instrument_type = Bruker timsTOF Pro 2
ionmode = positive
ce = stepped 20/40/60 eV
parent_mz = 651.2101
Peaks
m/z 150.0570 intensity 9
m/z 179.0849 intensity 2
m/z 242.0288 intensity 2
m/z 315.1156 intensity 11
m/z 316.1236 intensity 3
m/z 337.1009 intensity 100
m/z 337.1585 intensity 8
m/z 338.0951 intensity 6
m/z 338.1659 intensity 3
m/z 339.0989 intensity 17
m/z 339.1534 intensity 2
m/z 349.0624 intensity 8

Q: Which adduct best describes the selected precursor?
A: [2M+Na]+
Q: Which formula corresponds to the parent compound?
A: C14H19FN2O3S
Q: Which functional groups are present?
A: amide, sulfonamide, benzene ring, aryl fluoride
Q: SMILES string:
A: CCN(CC)S(=O)(=O)CC(=O)N1CCc2cccc(F)c21
Q: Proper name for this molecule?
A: N,N-diethyl-2-(7-fluoro-2,3-dihydro-1H-indol-1-yl)-2-oxoethane-1-sulfonamide
